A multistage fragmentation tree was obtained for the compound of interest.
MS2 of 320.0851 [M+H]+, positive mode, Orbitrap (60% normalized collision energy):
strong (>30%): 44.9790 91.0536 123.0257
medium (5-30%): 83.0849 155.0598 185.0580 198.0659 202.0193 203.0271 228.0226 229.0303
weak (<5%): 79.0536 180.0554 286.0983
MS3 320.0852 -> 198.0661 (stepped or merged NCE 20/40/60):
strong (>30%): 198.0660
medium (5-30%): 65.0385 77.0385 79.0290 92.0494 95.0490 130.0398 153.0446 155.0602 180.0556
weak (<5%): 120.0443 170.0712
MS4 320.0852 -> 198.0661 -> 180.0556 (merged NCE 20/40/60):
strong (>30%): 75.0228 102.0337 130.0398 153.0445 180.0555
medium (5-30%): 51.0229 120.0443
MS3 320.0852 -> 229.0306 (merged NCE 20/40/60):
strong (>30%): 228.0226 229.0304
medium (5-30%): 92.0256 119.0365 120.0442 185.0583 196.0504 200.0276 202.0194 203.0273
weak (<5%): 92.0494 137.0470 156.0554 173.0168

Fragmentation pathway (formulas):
C18H14N3OS+ -(C7H6S)-> C11H8N3O+ -(H2O)-> C11H6N3+
C18H14N3OS+ -(C7H7)-> C11H7N3OS+
FORMULA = C18H13N3OS
SMILES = O=c1c2ccccc2nc2ccc(SCc3ccccc3)nn12
